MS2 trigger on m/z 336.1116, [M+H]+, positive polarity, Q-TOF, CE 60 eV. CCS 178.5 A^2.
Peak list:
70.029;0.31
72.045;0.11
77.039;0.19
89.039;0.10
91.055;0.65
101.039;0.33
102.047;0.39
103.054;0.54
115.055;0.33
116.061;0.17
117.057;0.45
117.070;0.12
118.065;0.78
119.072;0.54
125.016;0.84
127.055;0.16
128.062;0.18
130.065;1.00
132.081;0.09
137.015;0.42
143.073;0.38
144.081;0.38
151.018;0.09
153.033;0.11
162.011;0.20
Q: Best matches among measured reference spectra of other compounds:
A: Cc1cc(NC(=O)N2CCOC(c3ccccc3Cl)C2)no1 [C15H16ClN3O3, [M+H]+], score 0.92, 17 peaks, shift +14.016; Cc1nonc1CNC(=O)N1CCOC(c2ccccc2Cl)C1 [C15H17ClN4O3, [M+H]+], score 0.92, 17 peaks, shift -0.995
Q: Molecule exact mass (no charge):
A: 335.1037
Q: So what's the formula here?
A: C16H18ClN3O3
Q: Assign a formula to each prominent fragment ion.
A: 137.015 C8H6Cl+, 130.065 C9H8N+, 125.016 C7H6Cl+, 118.065 C8H8N+, 117.057 C8H7N+, 103.054 C8H7+, 102.047 C8H6+, 91.055 C7H7+
Q: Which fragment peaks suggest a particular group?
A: 125.016 = chlorobenzyl; 91.055 = benzyl/tropylium
Q: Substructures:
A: urea, benzene ring, morpholine, aryl chloride
Q: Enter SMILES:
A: Cc1noc(C)c1NC(=O)N1CCOC(c2ccccc2Cl)C1
Q: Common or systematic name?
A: 2-(2-chlorophenyl)-N-(3,5-dimethyl-1,2-oxazol-4-yl)morpholine-4-carboxamide
